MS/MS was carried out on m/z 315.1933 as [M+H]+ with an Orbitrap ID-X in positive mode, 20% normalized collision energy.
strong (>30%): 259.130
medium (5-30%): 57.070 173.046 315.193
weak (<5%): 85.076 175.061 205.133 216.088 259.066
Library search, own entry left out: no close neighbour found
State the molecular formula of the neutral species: C16H22N6O
Q: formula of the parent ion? C16H23N6O+
Can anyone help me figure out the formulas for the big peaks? 259.130 C12H15N6O+; 173.046 C8H5N4O+; 57.070 C4H9+
What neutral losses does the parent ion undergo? C4H8 (butene) to 259.130
Annotated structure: CC(C)(C)N1CCN(C(=O)c2ccc(-c3nc[nH]n3)nc2)CC1
